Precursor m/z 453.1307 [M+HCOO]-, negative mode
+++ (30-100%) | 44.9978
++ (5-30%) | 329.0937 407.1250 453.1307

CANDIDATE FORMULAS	C17H23F3N2O4S (-1.4 ppm), C13H30FN2O5PS2 (+1.8 ppm), C10H23F2N6O7P (-2.2 ppm), C21H25ClO6 (-3.6 ppm); 93 CHNOPSFCl formulas within 5 ppm
FORMULA	C21H25ClO6
FRAGMENTS	407.1250 C21H24ClO6-, 329.0937 C19H18ClO3-
NEUTRAL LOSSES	CH2O2 (formic acid from the adduct) to 407.1250
NAME	Dapagliflozin
SMILES	CCOc1ccc(Cc2cc(C3OC(CO)C(O)C(O)C3O)ccc2Cl)cc1
INSTRUMENT	Orbitrap ID-X
COLLISION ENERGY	15% (normalized)
